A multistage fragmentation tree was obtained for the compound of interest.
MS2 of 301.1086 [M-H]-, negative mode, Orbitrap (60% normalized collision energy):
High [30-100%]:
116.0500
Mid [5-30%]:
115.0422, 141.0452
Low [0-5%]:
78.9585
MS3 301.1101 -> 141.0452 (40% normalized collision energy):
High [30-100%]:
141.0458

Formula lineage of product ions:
C18H13N4O- -(C9H8N2O)-> C9H5N2-
Top-ranked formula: C18H14N4O. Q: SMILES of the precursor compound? O=C(Nc1cn[nH]c1-c1ccccc1)c1ccc2[nH]ccc2c1.
